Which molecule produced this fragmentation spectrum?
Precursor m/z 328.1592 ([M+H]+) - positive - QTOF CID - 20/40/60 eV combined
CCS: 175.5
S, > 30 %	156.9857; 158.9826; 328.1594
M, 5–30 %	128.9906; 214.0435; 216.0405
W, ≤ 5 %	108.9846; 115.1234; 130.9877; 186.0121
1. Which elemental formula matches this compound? C16H23ClFN3O
2. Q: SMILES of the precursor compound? CCN1CCN(CCCNC(=O)c2ccc(F)cc2Cl)CC1
